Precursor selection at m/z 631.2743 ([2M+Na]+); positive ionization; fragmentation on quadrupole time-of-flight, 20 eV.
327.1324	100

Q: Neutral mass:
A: 304.1423
Q: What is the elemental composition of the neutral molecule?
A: C16H20N2O4
Q: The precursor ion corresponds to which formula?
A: C32H40N4NaO8+
